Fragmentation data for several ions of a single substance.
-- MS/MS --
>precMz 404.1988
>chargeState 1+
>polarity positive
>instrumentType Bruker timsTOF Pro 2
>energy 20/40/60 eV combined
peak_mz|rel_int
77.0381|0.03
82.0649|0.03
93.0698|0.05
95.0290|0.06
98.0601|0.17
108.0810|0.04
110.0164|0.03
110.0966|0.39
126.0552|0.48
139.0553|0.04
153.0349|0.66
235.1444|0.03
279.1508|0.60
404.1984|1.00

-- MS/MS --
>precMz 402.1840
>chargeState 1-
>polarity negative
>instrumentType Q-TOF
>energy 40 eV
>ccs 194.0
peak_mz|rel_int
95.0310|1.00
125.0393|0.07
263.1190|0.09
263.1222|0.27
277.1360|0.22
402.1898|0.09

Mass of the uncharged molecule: 403.1915 from 404.1988 as [M+H]+; 403.1913 from 402.1840 as [M-H]-.
- Best-fit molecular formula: C21H26FN3O4
- Write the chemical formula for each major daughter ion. from the [M-H]- precursor, 277.1360 C15H18FN2O2-; 263.1190 C17H15N2O-; 95.0310 C6H4F-
- Report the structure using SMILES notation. COc1ccc(F)cc1C(=O)NC1CN(C(=O)CC2CCNC2=O)CC2(CC2)C1
